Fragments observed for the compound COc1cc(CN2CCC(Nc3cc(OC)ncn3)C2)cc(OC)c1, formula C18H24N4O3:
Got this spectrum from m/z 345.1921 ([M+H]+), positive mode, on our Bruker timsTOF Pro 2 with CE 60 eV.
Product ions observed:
# mz	I(rel) (%)
77.0393	73
91.0547	100
106.0418	10
108.0575	18
121.0652	50
136.0523	13
150.0673	9
151.0760	88
